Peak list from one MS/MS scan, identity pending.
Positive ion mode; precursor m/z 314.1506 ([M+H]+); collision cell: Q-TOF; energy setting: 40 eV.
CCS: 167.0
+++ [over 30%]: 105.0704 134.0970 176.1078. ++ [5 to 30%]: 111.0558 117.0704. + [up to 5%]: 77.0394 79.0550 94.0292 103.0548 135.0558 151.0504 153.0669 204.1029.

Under [M+H]+, neutral M equals 314.1506 - 1.0073 = 313.1433 Da.
We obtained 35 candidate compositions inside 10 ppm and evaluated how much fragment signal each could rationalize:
C17H19N3O3 +2.2 ppm, 98%
C12H20ClN7O +4.9 ppm, 99%
C11H20N7O2P +5.5 ppm, 99%
C10H16FN9O2 +7.1 ppm, 99%
Equal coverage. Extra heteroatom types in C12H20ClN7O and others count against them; C17H19N3O3 stands (+2.2 ppm, RDBE 10).
Main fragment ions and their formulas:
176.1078 C11H14NO+, loss of C6H6N2O2
153.0669 C7H9N2O2+, loss of C10H11NO
134.0970 C9H12N+, loss of C8H8N2O3
117.0704 C9H9+, loss of C8H11N3O3
111.0558 C5H7N2O+, loss of C12H13NO2
105.0704 C8H9+, loss of C9H11N3O3
Bond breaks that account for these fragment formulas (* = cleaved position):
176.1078 *CN(CCc1ccccc1)C(C)=O
153.0669 *CC(=O)Nc1ncccc1O
134.0970 *CN(*)CCc1ccccc1
111.0558 *Nc1ncccc1O
Output: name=N-(3-hydroxypyridin-2-yl)-2-[N-(2-phenylethyl)acetamido]acetamide; formula=C17H19N3O3; smiles=C(C)(=O)N(CCc1ccccc1)CC(=O)Nc1ncccc1O
